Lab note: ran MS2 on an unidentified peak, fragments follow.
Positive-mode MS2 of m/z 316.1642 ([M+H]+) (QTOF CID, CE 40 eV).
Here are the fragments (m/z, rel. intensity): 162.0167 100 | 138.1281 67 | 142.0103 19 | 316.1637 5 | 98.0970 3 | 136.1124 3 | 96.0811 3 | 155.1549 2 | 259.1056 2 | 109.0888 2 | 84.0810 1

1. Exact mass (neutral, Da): 315.1558
2. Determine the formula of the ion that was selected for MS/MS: C15H21F3N3O+
3. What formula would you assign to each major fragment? 162.0167 C6H3F3NO+; 142.0103 C6H2F2NO+; 138.1281 C9H16N+
4. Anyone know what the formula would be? C15H20F3N3O
5. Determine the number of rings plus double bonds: 6
6. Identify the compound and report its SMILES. O=C(NCC1CCN(C2CC2)CC1)c1c[nH]c(C(F)(F)F)c1
